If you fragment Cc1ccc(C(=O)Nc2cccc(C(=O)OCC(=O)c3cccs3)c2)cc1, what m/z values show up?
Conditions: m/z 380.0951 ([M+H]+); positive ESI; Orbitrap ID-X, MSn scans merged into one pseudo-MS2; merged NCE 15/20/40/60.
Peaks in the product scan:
65.0385 (35.8), 91.0542 (47.5) C7H7+, 109.0648 (9.2) C7H9O+, 119.0490 (100.0) C8H7O+, 210.0913 (4.0) C14H12NO+, 238.0863 (46.5) C15H12NO2+
